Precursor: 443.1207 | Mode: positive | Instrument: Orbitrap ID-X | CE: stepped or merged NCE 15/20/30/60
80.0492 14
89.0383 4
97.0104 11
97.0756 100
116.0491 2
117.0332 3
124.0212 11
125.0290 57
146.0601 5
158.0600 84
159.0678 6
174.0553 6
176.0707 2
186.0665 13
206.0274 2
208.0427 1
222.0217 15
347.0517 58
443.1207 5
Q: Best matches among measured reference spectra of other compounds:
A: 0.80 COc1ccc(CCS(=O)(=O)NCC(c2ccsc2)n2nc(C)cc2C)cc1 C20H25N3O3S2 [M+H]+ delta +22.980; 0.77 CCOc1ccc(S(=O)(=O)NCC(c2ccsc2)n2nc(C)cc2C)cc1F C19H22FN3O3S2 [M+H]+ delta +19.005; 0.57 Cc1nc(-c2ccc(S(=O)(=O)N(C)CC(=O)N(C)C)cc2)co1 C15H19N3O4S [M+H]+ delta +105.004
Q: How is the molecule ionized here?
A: [M+H]+
Q: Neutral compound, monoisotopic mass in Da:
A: 442.1133
Q: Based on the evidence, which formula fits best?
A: C21H22N4O3S2
Q: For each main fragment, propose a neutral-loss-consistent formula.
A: 347.0517 C16H15N2O3S2+; 158.0600 C10H8NO+; 97.0756 C5H9N2+
Q: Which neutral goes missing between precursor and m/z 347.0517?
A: C5H8N2
Q: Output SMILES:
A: Cc1cc(C)n(C(CNS(=O)(=O)c2ccc(-c3coc(C)n3)cc2)c2cccs2)n1
